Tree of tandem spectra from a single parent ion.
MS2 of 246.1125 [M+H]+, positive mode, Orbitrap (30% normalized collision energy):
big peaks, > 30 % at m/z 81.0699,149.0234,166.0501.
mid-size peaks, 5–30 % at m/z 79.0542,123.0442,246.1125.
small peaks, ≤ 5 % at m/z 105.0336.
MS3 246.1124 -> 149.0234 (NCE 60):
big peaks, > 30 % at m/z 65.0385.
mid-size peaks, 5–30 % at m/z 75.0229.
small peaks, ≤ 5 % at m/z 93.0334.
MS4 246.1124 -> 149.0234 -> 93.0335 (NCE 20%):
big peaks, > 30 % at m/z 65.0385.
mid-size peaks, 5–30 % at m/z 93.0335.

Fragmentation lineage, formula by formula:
C14H16NO3+ -(C6H11N)-> C8H5O3+ -(C2O2)-> C6H5O+
- Which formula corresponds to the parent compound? C14H15NO3
- Compound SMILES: O=C(O)c1cccc(C(=O)NC2CC=CCC2)c1
